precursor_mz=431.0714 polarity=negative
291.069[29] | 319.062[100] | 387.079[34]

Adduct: [M-H]-. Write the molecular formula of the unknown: C23H14ClFN4O2. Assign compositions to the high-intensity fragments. 291.069 C16H8FN4O-. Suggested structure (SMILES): O=C(Cn1c(=O)n2nc(-c3cccc(F)c3)nc2c2ccccc21)c1cccc(Cl)c1. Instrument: Orbitrap ID-X. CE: 30% (normalized).
